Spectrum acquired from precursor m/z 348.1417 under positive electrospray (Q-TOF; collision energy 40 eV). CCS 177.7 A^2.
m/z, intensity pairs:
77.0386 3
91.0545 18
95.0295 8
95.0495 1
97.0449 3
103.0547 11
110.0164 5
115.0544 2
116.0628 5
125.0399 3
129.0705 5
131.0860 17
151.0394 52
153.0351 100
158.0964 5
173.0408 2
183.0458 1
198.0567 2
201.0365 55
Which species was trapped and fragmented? [M+H]+. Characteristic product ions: 77.0386 = phenyl. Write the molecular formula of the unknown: C19H19F2NO3. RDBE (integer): 10. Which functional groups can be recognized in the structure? amide, methoxy, benzene ring. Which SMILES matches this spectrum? COc1ccc(C(=O)NCC2(c3ccccc3)CC2)c(OC(F)F)c1. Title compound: 2-(difluoromethoxy)-4-methoxy-N-[(1-phenylcyclopropyl)methyl]benzamide.
